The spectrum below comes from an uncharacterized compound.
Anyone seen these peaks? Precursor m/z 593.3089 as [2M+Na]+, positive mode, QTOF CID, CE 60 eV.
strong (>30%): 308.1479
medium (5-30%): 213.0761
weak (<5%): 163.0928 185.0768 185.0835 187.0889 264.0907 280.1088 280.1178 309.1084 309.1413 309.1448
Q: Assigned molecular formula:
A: C15H19N5O
Q: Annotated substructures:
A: secondary amine, aniline nitrogen, pyridine, pyrrolidine
Q: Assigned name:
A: rac-6-{5-[(1R,5R)-3-azabicyclo[3.2.0]heptan-1-yl]-1,2,4-oxadiazol-3-yl}-N,N-dimethylpyridin-3-amine
Q: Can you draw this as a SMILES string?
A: c1nc(-c2noc(C34CCC3CNC4)n2)ccc1N(C)C
